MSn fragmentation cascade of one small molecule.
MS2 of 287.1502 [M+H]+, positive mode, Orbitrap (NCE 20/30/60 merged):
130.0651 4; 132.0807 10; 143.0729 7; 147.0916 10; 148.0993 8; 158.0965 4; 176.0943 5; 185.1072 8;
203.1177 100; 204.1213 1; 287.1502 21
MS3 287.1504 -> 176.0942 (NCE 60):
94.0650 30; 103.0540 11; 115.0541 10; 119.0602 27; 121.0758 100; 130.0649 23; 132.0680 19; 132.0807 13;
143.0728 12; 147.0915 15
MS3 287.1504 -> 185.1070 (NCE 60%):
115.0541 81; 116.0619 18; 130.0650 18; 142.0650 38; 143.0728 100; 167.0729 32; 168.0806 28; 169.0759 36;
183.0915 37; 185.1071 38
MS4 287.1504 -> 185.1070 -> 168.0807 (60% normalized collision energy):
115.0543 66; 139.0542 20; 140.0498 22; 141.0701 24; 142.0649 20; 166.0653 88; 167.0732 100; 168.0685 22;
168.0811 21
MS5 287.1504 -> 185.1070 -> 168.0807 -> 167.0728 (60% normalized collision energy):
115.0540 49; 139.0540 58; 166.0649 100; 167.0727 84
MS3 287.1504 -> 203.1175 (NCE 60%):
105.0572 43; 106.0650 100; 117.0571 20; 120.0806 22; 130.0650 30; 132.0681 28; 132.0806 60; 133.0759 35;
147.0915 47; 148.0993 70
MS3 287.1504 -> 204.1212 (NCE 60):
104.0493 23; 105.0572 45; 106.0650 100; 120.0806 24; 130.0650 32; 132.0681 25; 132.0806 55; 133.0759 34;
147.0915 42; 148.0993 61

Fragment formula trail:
C15H19N4O2+ -(C5H7N2O)-> C10H12N2O+
C15H19N4O2+ -(C3H6N2O2)-> C12H13N2+ -(H3N)-> C12H10N+ -(H)-> C12H9N+
C15H19N4O2+ -(C3H4N2O)-> C12H15N2O+
{"formula": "C15H18N4O2", "smiles": "Cc1noc(C(C)Nc2ccc3c(c2)CCCC(=O)N3)n1"}
